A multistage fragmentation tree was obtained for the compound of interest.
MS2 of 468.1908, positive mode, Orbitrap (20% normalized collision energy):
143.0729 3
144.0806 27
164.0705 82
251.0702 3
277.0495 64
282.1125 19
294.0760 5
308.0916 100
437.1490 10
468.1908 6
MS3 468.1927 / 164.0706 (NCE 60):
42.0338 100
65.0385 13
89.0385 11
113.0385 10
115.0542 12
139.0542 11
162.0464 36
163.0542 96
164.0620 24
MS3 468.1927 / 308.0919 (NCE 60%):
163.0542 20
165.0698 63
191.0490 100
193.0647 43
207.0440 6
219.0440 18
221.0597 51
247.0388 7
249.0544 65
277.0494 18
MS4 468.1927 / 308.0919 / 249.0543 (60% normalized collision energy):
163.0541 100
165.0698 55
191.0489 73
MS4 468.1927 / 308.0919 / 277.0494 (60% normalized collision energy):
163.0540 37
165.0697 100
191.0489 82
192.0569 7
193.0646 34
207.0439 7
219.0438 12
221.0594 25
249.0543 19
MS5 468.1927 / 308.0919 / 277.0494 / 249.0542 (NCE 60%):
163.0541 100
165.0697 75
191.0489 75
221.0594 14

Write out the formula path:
C28H26N3O4+, minus C19H16N2O2 gives C9H10NO2+
C28H26N3O4+, minus C10H12N2 gives C18H14NO4+, minus C2H5NO gives C16H9O3+
C28H26N3O4+, minus C10H12N2 gives C18H14NO4+, minus CH5N gives C17H9O4+, minus CO gives C16H9O3+
adduct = [M+H]+
formula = C28H25N3O4
smiles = CN1C(=O)c2ccccc2C(C(=O)NCCc2c[nH]c3ccccc23)C1c1ccc2c(c1)OCO2
